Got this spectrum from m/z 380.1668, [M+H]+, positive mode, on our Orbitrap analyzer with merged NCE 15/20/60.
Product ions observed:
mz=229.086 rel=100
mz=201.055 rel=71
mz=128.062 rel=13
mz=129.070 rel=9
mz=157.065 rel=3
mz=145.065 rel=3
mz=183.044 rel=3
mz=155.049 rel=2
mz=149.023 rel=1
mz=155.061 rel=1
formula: C20H23F2NO4
groups: ester, alcohol, tertiary amine, benzene ring, piperidine, furan
smiles: CCOC(=O)c1ccc(-c2ccc(CN3CCC(O)(C(F)F)CC3)o2)cc1
